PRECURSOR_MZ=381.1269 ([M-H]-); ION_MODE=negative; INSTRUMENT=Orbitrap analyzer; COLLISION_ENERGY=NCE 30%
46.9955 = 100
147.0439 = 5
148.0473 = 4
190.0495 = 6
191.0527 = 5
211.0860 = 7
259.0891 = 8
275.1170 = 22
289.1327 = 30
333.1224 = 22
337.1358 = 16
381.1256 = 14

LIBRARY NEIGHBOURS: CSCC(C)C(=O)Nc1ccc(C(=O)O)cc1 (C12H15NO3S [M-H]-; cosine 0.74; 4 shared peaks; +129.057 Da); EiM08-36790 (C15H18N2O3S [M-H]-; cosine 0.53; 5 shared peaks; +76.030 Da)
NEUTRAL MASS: 382.1351
FORMULA: C21H22N2O3S
NEUTRAL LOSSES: CH4S (methanethiol) to 333.1224
RDBE: 12
SMILES: CSCCC(NC(=O)c1ccc2ccn(Cc3ccccc3)c2c1)C(=O)O
